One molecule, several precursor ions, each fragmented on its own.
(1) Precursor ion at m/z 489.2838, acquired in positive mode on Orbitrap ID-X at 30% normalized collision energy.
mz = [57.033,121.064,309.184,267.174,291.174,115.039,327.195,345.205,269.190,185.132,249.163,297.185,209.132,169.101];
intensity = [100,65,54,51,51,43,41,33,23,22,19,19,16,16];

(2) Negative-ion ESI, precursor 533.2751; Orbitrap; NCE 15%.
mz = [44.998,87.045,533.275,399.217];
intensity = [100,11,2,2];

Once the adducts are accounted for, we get 488.2765 from 489.2838 as [M+H]+, 488.2769 from 533.2751 as [M+HCOO]-.
Q: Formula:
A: C28H40O7
Q: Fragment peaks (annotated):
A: from the [M+H]+ precursor, 309.184 C21H25O2+; 291.174 C21H23O+; 267.174 C19H23O+; 121.064 C8H9O+; 57.033 C3H5O+
Q: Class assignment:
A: Steroids and steroid derivatives / Pregnane steroids
Q: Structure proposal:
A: CCCC(=O)OC1(C(=O)COC(=O)CC)CCC2C3CCC4=CC(=O)CCC4(C)C3C(O)CC21C
Q: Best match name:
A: Hydrocortisone buteprate
